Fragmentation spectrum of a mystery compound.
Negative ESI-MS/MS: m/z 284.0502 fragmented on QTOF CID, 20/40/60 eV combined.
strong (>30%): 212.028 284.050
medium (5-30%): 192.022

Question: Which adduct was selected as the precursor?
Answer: [M-H]-
Question: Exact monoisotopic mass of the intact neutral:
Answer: 285.0568
Question: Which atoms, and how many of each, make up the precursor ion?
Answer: C13H12ClFNO3-
Question: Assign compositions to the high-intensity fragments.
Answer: 212.028 C10H8ClFNO-; 192.022 C10H7ClNO-
Question: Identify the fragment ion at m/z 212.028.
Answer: C10H8ClFNO-
Question: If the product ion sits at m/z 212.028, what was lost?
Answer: C3H4O2
Question: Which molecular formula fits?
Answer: C13H13ClFNO3
Question: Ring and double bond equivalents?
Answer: 7
Question: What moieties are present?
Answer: carboxylic acid, amide, benzene ring, aryl fluoride, aryl chloride
Question: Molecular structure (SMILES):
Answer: O=C(O)CCNC(=O)C1CC1c1c(F)cccc1Cl
